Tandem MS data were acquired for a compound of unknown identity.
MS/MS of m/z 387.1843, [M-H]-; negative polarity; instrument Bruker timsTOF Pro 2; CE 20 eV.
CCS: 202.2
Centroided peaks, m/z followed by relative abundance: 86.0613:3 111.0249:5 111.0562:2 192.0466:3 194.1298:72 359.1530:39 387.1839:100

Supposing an [M-H]- ion, M works out to 387.1843 + 1.0073 = 388.1916 Da.
How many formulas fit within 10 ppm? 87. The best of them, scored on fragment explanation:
C21H29N2O3P 0.0 ppm, 100%
C20H25FN4O3 +1.3 ppm, 100%
C17H26F2N4O4 -1.6 ppm, 100%
C16H24N10S +2.5 ppm, 100%
C23H24N4O2 +4.3 ppm, 100%
Fragment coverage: C20H25FN4O3 equals C16H24N10S. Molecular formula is C20H25FN4O3 (+1.3 ppm, RDBE 10).
With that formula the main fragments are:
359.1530 C18H20FN4O3-, loss of ethylene (C2H4)
194.1298 C10H16N3O-, loss of C10H8FNO2
192.0466 C10H7FNO2-, loss of C10H17N3O
111.0249 C6H4FO-, loss of C14H20N4O2
Parts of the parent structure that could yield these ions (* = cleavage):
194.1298 *N1CCC(c2noc(C(C)C)n2)CC1
192.0466 *C(=O)NC1CCOc2ccc(F)cc21
111.0249 *Oc1ccc(F)cc1*
This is N-(6-fluoro-3,4-dihydro-2H-1-benzopyran-4-yl)-4-[5-(propan-2-yl)-1,2,4-oxadiazol-3-yl]piperidine-1-carboxamide (C20H25FN4O3): CC(C)c1nc(C2CCN(C(=O)NC3CCOc4ccc(F)cc43)CC2)no1
